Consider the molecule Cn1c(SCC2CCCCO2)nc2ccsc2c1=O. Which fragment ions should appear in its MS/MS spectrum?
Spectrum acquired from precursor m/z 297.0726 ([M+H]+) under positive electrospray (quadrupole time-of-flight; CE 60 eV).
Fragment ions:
165.013	100	C7H5N2OS+
95.991	33
79.055	29	C6H7+
167.958	28	C6H2NOS2+
81.070	17	C6H9+
77.039	15
111.002	15
93.045	13
126.001	11
136.023	9
137.018	8	C6H5N2S+
135.986	7	C6H2NOS+
110.007	7
167.009	7
138.001	5
164.016	4
98.007	4
199.001	2	C7H7N2OS2+
180.988	2	C7H5N2S2+
